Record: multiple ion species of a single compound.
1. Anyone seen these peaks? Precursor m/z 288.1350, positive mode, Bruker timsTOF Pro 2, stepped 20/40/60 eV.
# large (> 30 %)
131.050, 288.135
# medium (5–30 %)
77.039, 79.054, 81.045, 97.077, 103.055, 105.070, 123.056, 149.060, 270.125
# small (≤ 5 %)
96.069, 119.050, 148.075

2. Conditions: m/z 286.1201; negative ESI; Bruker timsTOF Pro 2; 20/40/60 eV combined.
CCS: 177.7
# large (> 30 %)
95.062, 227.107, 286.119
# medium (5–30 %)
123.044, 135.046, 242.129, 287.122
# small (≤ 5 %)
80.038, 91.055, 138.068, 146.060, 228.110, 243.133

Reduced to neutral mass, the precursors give 287.1277 from 288.1350 as [M+H]+; 287.1274 from 286.1201 as [M-H]-.
Which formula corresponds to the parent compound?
C15H17N3O3
Product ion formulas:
from the [M-H]- precursor, 242.129 C14H16N3O-; 135.046 C8H7O2-; 123.044 C7H7O2-; 95.062 C5H7N2-
Please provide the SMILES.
c1(C(=O)O)ccc(CCNC(=O)c2cc(C)nn2C)cc1
